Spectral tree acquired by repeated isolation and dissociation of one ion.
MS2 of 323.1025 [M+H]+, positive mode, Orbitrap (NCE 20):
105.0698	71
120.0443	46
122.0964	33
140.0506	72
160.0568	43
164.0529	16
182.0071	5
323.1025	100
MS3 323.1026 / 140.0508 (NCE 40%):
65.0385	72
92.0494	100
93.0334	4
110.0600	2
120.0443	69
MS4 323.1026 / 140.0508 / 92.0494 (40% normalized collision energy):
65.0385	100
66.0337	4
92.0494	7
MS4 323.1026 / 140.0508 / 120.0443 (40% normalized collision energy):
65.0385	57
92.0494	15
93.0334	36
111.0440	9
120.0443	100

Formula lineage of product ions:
C16H17F2N2OS+, minus C9H10FNS gives C7H7FNO+, minus CHFO gives C6H6N+
C16H17F2N2OS+, minus C9H10FNS gives C7H7FNO+, minus FH gives C7H6NO+
Formula: C16H16F2N2OS
Class: N-phenylthioureas
Smiles: FC(F)Oc1ccccc1NC(=S)NCCc1ccccc1
Name: 1-(2-Difluoromethoxy-phenyl)-3-phenethyl-thiourea
